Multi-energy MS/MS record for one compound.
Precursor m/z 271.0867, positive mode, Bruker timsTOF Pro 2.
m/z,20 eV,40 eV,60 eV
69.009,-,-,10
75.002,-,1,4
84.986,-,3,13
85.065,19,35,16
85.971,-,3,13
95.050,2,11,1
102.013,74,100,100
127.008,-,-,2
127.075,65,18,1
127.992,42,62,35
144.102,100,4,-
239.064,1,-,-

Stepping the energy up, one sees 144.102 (C7H14NO2+) lose its lead to 102.013 (C2H4N3S+).
adduct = [M+H]+
fragments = 144.102 C7H14NO2+, 127.992 C3H2N3OS+, 127.075 C7H11O2+, 102.013 C2H4N3S+, 95.050 C6H7O+, 85.065 C5H9O+, 84.986 C2HN2S+
formula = C10H14N4O3S
smiles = COC(=O)CC1(NC(=O)Nc2nncs2)CCC1
name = methyl 2-(1-{[(1,3,4-thiadiazol-2-yl)carbamoyl]amino}cyclobutyl)acetate
